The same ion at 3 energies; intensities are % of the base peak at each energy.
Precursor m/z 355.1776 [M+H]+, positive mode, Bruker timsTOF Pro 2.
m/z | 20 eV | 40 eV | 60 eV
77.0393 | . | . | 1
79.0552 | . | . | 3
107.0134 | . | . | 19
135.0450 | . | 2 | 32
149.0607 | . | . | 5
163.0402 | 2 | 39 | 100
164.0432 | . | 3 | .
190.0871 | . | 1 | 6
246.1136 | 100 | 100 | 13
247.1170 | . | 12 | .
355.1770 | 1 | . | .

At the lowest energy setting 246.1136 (C14H16NO3+) is the base peak; at the highest, 163.0402 (C9H7O3+) is.
fragments	246.1136 C14H16NO3+; 163.0402 C9H7O3+; 135.0450 C8H7O2+; 107.0134 C6H3O2+
formula	C19H22N4O3
smiles	O=C(c1ccc2c(c1)OCCO2)N1CCCC1Cn1cc(C2CC2)nn1
